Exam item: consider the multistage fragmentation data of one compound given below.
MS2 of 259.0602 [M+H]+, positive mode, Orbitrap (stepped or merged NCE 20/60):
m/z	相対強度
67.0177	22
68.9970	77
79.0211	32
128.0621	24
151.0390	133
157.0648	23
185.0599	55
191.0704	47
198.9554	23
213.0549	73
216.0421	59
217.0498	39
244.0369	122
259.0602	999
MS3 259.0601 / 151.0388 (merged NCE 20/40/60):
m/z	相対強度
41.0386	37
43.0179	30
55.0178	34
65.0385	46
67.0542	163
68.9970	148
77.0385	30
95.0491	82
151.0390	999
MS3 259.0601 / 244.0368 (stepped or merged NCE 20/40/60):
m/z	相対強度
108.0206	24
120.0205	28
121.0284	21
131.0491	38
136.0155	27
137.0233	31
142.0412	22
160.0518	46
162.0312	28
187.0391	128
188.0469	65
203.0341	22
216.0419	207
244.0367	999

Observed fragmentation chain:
C14H11O5+, minus CH3 gives C13H8O5+
Formula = C14H10O5
Class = 1-benzopyrans
Np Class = Polyketides / Xanthones / Methyl xanthones
Smiles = Cc1cc(O)cc2oc3cc(O)cc(O)c3c(=O)c12
Name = Norlichexanthone
Reported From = Penicillium griseofulvum, Penicillium concentricum, Penicillium canescens
